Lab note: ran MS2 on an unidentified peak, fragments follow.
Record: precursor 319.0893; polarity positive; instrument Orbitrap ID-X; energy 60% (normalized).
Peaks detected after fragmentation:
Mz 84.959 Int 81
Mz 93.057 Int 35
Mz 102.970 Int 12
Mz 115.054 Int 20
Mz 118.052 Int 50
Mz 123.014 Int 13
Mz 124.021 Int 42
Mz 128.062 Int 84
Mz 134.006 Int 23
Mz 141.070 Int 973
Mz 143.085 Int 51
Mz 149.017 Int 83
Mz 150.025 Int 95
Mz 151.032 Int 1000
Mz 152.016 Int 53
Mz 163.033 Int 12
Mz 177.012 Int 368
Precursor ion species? [M+H]+
State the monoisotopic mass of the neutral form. 318.0827
Precursor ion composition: C19H15N2OS+
For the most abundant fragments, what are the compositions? 177.012 C8H5N2OS+; 151.032 C7H7N2S+; 150.025 C7H6N2S+; 149.017 C7H5N2S+; 143.085 C11H11+; 141.070 C11H9+; 128.062 C10H8+
m/z 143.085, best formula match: C11H11+
Which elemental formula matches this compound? C19H14N2OS
Which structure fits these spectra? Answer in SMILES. C(=O)(Cc1cccc2ccccc12)Nc1ccc2scnc2c1
